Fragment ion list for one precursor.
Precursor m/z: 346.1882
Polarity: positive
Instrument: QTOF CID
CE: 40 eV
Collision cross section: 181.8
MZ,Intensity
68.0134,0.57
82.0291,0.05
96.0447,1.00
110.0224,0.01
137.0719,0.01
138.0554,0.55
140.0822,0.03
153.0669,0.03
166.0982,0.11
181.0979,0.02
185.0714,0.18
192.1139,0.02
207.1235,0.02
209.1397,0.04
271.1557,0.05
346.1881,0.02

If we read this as [M+H]+, the neutral should be 346.1882 - 1.0073 = 345.1809 Da.
Even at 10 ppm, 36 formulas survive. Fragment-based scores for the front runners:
C14H24FN5O4 -0.9 ppm, 93%
C15H28N3O4P -2.4 ppm, 93%
C17H23N5O3 +2.4 ppm, 100%
C16H28ClN3O3 -2.9 ppm, 93%
C12H24ClN9O +4.9 ppm, 93%
Taking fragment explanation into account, C17H23N5O3 ranks highest (+2.4 ppm; RDBE 9).
MS2 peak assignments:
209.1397 C10H17N4O+, loss of C7H7NO2
166.0982 C8H12N3O+, loss of C9H12N2O2
153.0669 C7H9N2O2+, loss of C10H15N3O
138.0554 C7H8NO2+, loss of C10H16N4O
96.0447 C5H6NO+, loss of C12H18N4O2
82.0291 C4H4NO+, loss of C13H20N4O2
68.0134 C3H2NO+, loss of C14H22N4O2
Give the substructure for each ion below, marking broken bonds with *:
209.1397 *N1CCN(c2nc(C)cc(OC)n2)CC1
153.0669 *N(*)C(=O)c1c(CC)noc1C
138.0554 *C(=O)c1c(CC)noc1C
82.0291 *c1noc(C)c1*
Final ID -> CCc1noc(C)c1C(=O)N1CCN(c2nc(C)cc(OC)n2)CC1 | C17H23N5O3
